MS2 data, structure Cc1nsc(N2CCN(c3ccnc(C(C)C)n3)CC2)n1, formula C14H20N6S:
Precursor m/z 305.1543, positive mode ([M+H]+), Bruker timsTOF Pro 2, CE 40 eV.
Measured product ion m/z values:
95.061 15 / 100.022 14 / 122.076 6 / 123.092 5 (C7H11N2+) / 127.033 55 (C5H7N2S+) / 136.100 5 / 137.106 17 / 142.044 10 (C5H8N3S+) / 148.087 8 (C8H10N3+) / 149.095 12 (C8H11N3+) / 163.099 5 (C8H11N4+) / 164.119 100 (C9H14N3+) / 168.059 46 (C7H10N3S+) / 190.134 29 (C11H16N3+) / 232.156 84 / 305.155 22 (C14H21N6S+)
CCS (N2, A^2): 177.4
